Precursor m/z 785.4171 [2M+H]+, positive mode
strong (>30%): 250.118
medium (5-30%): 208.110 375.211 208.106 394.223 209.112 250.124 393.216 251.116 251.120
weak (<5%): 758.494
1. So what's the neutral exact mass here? 392.2060
2. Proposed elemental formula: C19H28N4O5
3. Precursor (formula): C38H57N8O10+
4. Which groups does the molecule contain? carboxylic acid, amide, morpholine, pyrimidine
5. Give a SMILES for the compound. Cc1nc(N2CCOCC2)[nH]c(=O)c1CCC(=O)NC1(C(=O)O)CCCCC1
6. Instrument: Bruker timsTOF Pro 2
7. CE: 60 eV
8. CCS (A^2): 271.6
